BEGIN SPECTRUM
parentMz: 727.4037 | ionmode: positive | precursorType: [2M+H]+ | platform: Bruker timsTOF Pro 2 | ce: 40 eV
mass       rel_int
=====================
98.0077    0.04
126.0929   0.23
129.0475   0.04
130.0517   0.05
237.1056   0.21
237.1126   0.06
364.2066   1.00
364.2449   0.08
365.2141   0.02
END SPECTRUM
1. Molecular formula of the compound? C19H29N3O2S
2. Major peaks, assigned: 237.1056 C12H17N2OS+; 129.0475 C5H9N2S+; 126.0929 C7H12NO+
3. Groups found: amide; thiazole
4. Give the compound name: 4-(2-cyclopentylacetamido)-N-methyl-N-[(1,3-thiazol-4-yl)methyl]cyclohexane-1-carboxamide
5. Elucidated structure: C1(NC(=O)CC2CCCC2)CCC(C(=O)N(C)Cc2cscn2)CC1
